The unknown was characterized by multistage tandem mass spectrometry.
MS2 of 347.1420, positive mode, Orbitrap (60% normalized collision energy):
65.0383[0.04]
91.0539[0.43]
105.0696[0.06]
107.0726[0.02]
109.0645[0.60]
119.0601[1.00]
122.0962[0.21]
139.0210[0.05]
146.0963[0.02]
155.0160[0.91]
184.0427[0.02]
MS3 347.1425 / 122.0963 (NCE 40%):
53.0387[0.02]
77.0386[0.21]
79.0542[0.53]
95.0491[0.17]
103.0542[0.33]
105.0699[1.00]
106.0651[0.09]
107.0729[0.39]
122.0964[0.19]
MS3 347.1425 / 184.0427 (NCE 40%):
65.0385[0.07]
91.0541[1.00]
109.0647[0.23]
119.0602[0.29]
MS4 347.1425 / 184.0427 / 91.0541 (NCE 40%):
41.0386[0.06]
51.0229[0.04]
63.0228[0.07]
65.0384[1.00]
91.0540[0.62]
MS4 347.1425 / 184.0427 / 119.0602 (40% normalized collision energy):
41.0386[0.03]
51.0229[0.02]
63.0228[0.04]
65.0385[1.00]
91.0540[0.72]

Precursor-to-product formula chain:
C18H23N2O3S+, minus C10H11NO3S gives C8H12N+
C18H23N2O3S+, minus C10H13NO gives C8H10NO2S+, minus CH3NO2S gives C7H7+
Question: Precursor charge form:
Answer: [M+H]+
Question: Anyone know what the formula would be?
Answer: C18H22N2O3S
Question: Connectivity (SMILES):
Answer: Cc1ccc(S(=O)(=O)NCCC(=O)Nc2c(C)cccc2C)cc1
